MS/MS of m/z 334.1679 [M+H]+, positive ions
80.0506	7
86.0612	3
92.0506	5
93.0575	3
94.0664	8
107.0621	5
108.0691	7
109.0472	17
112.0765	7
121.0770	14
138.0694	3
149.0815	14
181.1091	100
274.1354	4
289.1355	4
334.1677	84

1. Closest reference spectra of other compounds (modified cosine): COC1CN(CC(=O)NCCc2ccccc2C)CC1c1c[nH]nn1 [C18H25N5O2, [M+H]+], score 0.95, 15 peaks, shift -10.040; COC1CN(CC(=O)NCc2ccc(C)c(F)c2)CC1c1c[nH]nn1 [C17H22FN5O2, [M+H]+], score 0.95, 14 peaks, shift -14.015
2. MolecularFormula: C16H20FN5O2
3. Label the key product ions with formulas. 149.0815 C7H9N4+; 112.0765 C6H10NO+; 86.0612 C4H8NO+
4. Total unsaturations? 9
5. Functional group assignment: amide; methoxy; tertiary amine; benzene ring; pyrrolidine; aryl fluoride
6. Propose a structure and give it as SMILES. COC1CN(CC(=O)NCc2ccccc2F)CC1c1c[nH]nn1
7. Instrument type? Bruker timsTOF Pro 2
8. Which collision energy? stepped 20/40/60 eV
9. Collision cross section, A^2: 183.0
